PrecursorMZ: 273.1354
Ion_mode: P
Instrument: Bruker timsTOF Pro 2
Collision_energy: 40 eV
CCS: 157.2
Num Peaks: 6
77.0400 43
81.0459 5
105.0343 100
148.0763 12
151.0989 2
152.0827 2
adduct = [M+H]+
precursor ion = C14H17N4O2+
fragments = 148.0763 C9H10NO+; 105.0343 C7H5O+; 81.0459 C4H5N2+; 77.0400 C6H5+
formula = C14H16N4O2
smiles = O=C(Cn1cccn1)NCCNC(=O)c1ccccc1
